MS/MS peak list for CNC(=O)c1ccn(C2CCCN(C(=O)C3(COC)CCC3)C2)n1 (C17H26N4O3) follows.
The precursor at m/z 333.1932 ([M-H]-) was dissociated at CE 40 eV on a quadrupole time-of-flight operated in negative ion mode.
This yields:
mz,intensity
67.030,91
106.066,3
121.074,3
124.051,100
133.077,2
142.087,22
208.135,8
249.159,3
249.171,3
Collision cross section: 180.7
